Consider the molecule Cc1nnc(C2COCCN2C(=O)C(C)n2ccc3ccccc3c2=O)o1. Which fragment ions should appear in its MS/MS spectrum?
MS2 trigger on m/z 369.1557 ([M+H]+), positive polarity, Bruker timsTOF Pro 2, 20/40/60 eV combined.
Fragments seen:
247.1030:10 225.1546:10 173.0941:81 172.0767:100[C11H10NO+] 131.0852:74 97.0672:10
Ion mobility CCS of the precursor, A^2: 263.7
